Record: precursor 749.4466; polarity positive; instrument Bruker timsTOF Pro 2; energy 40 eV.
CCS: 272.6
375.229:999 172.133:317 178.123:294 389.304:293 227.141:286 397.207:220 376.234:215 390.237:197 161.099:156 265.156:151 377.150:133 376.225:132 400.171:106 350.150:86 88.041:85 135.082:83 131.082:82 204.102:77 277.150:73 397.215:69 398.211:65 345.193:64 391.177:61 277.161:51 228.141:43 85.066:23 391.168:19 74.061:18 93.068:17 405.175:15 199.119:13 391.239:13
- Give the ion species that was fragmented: [2M+H]+
- neutral_monoisotopic_mass: 374.2206
- What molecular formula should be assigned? C21H30N2O4
- State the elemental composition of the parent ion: C42H61N4O8+
- Functional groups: urea; benzene ring
- What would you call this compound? N-[(1R,2S)-2-(4-ethoxyphenyl)cyclopropyl]-3,7-dioxa-10-azaspiro[5.6]dodecane-10-carboxamide
- Tentative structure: CCOc1ccc(C2CC2NC(=O)N2CCOC3(CCOCC3)CC2)cc1
